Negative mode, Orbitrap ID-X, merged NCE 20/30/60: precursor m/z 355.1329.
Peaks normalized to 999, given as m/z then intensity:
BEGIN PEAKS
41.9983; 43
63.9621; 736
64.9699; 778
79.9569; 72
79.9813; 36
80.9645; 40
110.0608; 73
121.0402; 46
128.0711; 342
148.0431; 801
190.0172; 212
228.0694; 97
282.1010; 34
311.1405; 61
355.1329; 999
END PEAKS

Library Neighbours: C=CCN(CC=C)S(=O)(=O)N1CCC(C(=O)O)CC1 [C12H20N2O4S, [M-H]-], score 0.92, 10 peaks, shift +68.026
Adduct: [M-H]-
Candidate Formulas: C16H24N2O5S (-1.2 ppm), C11H25ClN6O3S (+1.2 ppm), C15H30FO2PS2 (-2.0 ppm), C22H22F2S (-2.4 ppm); 39 CHNOPSFCl formulas within 5 ppm
Formula: C16H24N2O5S
Groups: carboxylic acid; methoxy; sulfonamide; benzene ring; piperidine
Smiles: COCCN(Cc1ccccc1)S(=O)(=O)N1CCC(C(=O)O)CC1
